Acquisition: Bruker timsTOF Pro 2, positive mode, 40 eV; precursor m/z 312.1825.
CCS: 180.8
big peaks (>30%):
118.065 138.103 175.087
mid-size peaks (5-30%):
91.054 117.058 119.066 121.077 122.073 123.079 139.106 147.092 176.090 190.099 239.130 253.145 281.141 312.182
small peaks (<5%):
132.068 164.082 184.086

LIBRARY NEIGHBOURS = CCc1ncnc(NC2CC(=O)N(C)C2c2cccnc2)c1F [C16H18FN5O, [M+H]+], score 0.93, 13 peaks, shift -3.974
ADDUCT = [M+H]+
CANDIDATE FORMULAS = C14H30FNOS2 (-0.2 ppm), C17H21N5O (+2.0 ppm), C16H25NO5 (+6.3 ppm); 21 CHNOPSFCl formulas within 10 ppm
FORMULA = C17H21N5O
SMILES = CC(C)c1nccc(NC2CC(=O)N(C)C2c2cccnc2)n1
